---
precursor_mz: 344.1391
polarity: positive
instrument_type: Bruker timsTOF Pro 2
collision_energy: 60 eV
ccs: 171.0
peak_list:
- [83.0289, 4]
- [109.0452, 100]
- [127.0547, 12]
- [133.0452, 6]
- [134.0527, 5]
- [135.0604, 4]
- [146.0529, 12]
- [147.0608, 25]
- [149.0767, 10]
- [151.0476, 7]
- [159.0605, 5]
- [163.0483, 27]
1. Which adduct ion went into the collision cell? [M+H]+
2. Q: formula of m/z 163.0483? C6H6F3N2+
3. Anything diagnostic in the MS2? 109.0452 = fluorobenzyl
4. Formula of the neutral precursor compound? C16H17F4N3O
5. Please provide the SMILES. OC1CC(c2ccc(F)cc2)N(Cc2nccn2CC(F)(F)F)C1
